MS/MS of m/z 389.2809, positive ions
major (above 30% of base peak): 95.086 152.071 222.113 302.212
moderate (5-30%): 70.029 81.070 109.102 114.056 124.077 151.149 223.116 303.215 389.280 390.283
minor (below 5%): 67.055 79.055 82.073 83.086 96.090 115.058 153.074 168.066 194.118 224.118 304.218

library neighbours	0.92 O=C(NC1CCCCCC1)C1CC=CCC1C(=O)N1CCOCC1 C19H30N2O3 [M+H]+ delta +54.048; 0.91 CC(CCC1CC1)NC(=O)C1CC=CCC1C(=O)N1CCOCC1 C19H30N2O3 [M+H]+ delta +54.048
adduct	[M+H]+
neutral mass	388.2726
formula	C23H36N2O3
fragments	302.212 C19H28NO2+; 222.113 C12H16NO3+; 152.071 C8H10NO2+; 114.056 C5H8NO2+; 95.086 C7H11+
neutral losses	C4H9NO (morpholine) to 302.212
smiles	O=C(NC1CCC2(CCCCC2)CC1)C1CC=CCC1C(=O)N1CCOCC1
instrument	Bruker timsTOF Pro 2
collision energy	stepped 20/40/60 eV
ccs	205.7
